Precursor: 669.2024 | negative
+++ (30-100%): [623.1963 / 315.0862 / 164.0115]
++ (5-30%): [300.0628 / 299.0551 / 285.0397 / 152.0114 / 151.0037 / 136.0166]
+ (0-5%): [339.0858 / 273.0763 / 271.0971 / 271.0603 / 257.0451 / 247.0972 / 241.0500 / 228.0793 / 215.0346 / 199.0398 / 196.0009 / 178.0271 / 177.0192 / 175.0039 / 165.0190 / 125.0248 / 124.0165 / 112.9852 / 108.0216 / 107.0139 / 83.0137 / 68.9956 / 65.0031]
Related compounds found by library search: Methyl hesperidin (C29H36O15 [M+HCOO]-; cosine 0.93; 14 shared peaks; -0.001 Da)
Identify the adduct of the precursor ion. [M+HCOO]-
Deduce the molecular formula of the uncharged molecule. C29H36O15
Exercise: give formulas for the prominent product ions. 623.1963 C29H35O15-; 315.0862 C17H15O6-; 300.0628 C16H12O6-; 299.0551 C16H11O6-; 285.0397 C15H9O6-; 164.0115 C8H4O4-; 152.0114 C7H4O4-; 136.0166 C7H4O3-
Ontology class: Flavonoid glycosides
Substructure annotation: ketone, phenol, alcohol, methoxy, glycoside, benzene ring
Proposed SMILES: COc1ccc(C=CC(=O)c2c(O)cc(OC3OC(COC4OC(C)C(O)C(O)C4O)C(O)C(O)C3O)cc2OC)cc1O
Name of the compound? Hesperidin methylchalcone
Instrument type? Orbitrap ID-X
CE: stepped or merged NCE 15/20/60
